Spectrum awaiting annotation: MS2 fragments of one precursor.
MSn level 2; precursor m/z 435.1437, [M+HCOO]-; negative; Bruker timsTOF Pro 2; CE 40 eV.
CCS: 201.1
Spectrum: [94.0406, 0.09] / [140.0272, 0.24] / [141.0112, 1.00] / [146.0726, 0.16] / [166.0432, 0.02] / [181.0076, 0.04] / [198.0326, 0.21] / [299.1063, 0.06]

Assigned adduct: [M+HCOO]-. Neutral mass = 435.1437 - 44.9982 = 390.1455 Da.
formula_candidates=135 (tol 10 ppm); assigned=C19H23ClN4O3; error=-1.0 ppm; rdbe=10
Going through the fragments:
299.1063 C16H16ClN4-, loss of C4H8O5
198.0326 C9H9ClNO2-, loss of C11H15N3O3
181.0076 C9H6ClO2-, loss of C11H18N4O3
146.0726 C8H8N3-, loss of C12H16ClNO5
141.0112 C7H6ClO-, loss of C13H18N4O4
140.0272 C7H7ClN-, loss of C13H17N3O5
94.0406 C4H4N3-, loss of C16H20ClNO5
Observed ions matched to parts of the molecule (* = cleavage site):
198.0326 *NC(=O)COc1ccc(Cl)cc1C
181.0076 *C(=O)COc1ccc(Cl)cc1C
146.0726 *C1CC(*)N(c2ccncn2)C1
141.0112 *Oc1ccc(Cl)cc1C
Candidate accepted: c1(N2CC(OC)CC2CNC(=O)COc2ccc(Cl)cc2C)ccncn1, C19H23ClN4O3.
